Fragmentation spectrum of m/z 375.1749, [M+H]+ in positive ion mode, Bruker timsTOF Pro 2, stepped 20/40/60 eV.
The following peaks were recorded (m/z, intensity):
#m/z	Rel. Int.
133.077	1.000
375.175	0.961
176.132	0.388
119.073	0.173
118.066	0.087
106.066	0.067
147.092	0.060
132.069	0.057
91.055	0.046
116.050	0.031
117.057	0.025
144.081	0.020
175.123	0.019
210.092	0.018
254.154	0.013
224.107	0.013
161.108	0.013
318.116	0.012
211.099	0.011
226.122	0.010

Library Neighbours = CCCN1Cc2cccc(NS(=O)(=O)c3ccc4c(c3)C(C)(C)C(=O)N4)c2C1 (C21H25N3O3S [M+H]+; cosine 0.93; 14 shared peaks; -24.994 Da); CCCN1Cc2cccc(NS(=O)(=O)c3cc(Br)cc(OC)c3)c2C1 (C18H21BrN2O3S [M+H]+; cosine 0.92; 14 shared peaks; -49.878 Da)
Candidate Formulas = C20H26N2O3S (+3.2 ppm), C11H23N10O3P (-4.3 ppm), C17H30ClF3OS (+4.9 ppm), C15H27ClN6OS (+5.5 ppm), C13H29ClFN4O3P (+7.1 ppm); 88 CHNOPSFCl formulas within 10 ppm
Formula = C20H26N2O3S
Fragments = 176.132 C11H16N2+; 133.077 C8H9N2+; 119.073 C8H9N+
Diagnostic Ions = 91.055 = benzyl/tropylium
Rdbe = 9
Name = 4-ethoxy-3-methyl-N-(2-propyl-2,3-dihydro-1H-isoindol-4-yl)benzene-1-sulfonamide
Smiles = CCCN1Cc2cccc(NS(=O)(=O)c3ccc(OCC)c(C)c3)c2C1
